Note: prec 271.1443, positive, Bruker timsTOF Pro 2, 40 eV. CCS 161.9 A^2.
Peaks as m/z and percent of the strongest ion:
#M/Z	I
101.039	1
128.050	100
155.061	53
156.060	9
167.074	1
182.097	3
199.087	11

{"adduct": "[M+H]+", "formula": "C16H18N2O2", "fragments": "199.087 C12H11N2O+; 155.061 C10H7N2+; 128.050 C9H6N+", "groups": "amide, benzene ring, pyridine, morpholine", "smiles": "C1COCC(C)(C)N1C(=O)c1nccc2ccccc12", "name": "1-(3,3-dimethylmorpholine-4-carbonyl)isoquinoline"}
